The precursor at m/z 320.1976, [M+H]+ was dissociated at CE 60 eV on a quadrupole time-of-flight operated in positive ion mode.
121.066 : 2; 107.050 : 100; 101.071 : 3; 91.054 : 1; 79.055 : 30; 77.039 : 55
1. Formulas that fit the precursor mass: C17H25N3O3 (+2.3 ppm), C15H30NO4P (-2.9 ppm), C10H22FN9O2 (+7.1 ppm); 17 CHNOPSFCl formulas within 10 ppm
2. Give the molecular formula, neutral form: C17H25N3O3
3. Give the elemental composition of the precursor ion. C17H26N3O3+
4. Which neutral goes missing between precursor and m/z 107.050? C10H19N3O2
5. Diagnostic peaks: 77.039 = phenyl
6. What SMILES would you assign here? NC(=O)CN(C)CC(=O)NCc1ccccc1OC1CCCC1
